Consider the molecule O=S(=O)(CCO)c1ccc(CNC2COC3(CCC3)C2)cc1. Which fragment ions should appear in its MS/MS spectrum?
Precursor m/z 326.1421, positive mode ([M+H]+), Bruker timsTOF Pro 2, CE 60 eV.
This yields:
{"mz": 77.0391, "int": 14.5} C6H5+
{"mz": 79.0546, "int": 3.8} C6H7+
{"mz": 91.0546, "int": 12.2} C7H7+
{"mz": 107.0495, "int": 100.0} C7H7O+
CCS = 187.1
